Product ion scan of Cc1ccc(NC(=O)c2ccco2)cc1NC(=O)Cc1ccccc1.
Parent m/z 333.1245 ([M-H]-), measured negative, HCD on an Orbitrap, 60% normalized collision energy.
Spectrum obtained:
41.003  11 [C2HO-]
41.998  15 [CNO-]
49.008  12 [C4H-]
67.018  100 [C4H3O-]
91.055  61 [C7H7-]
117.034  28 [C8H5O-]
147.056  60 [C8H7N2O-]
173.035  25 [C9H5N2O2-]
